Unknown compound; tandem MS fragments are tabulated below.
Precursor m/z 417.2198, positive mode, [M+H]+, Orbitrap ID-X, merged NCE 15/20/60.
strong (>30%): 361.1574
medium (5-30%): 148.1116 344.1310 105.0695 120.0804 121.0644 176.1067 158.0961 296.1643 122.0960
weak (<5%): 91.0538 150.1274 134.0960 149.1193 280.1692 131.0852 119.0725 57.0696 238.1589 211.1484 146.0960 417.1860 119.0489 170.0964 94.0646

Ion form [M+H]+; neutral M computed as 417.2198 - 1.0073 = 416.2125.
52 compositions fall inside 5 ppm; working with C23H32N2O3S (-2.0 ppm; RDBE 9).
Observed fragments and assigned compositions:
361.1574 C19H25N2O3S+, loss of butene (C4H8)
344.1310 C19H22NO3S+, loss of C4H11N
148.1116 C10H14N+, loss of C13H19NO3S
120.0804 C8H10N+, loss of C15H23NO3S
105.0695 C8H9+, loss of C15H24N2O3S
Matched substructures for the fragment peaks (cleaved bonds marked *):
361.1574 *NS(=O)(=O)c1ccc(CCC(=O)Nc2c(CC)cccc2CC)cc1
344.1310 *S(=O)(=O)c1ccc(CCC(=O)Nc2c(CC)cccc2CC)cc1
148.1116 *Nc1c(CC)cccc1CC
Top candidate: 3-{4-[(tert-butylamino)sulfonyl]phenyl}-N-(2,6-diethylphenyl)propanamide, C23H32N2O3S, SMILES CCc1cccc(CC)c1NC(=O)CCc1ccc(S(=O)(=O)NC(C)(C)C)cc1
Be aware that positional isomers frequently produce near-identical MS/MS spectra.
